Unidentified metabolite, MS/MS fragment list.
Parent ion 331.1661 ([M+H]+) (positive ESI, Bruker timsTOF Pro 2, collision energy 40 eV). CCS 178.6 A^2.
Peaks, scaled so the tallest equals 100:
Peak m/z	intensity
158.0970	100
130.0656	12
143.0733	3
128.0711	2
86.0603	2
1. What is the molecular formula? C18H22N2O4
2. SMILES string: CCn1cc(CC(=O)N2CCOC(CC(=O)O)C2)c2ccccc21
